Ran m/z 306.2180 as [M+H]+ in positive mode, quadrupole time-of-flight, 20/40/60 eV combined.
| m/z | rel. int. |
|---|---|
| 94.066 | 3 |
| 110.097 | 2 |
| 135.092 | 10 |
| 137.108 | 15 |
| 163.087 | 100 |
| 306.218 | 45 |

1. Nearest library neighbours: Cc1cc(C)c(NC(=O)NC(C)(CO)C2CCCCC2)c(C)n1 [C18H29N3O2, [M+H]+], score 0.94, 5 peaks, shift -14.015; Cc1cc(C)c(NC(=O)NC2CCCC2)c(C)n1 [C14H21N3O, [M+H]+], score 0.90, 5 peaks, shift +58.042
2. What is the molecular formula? C17H27N3O2
3. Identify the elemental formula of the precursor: C17H28N3O2+
4. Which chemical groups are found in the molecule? methoxy, urea, pyridine
5. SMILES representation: COC1(C)CC(NC(=O)Nc2c(C)cc(C)nc2C)C1(C)C
